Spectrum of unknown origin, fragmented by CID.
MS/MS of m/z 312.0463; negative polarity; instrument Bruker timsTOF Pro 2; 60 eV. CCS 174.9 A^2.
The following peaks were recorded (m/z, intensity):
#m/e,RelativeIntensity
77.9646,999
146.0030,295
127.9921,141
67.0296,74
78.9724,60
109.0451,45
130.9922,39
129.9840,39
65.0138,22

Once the [M-H]- adduct is accounted for, M = 312.0463 + 1.0073 = 313.0536 Da.
Taking C12H12FN3O4S from the 67 candidates at 10 ppm (+1.0 ppm error, RDBE 8).
Product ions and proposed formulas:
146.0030 C3H4N3O2S-, loss of C9H7FO2
130.9922 C3H3N2O2S-, loss of C9H8FNO2
129.9840 C3H2N2O2S-, loss of C9H9FNO2
127.9921 C3H2N3OS-, loss of C9H9FO3
109.0451 C7H6F-, loss of C5H5N3O4S
78.9724 HNO2S-, loss of C12H10FN2O2
77.9646 NO2S-, loss of C12H11FN2O2
67.0296 C3H3N2-, loss of C9H8FNO4S
These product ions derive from O=C(O)c1cn[nH]c1S(=O)(=O)NCCc1ccccc1F, molecular formula C12H12FN3O4S.
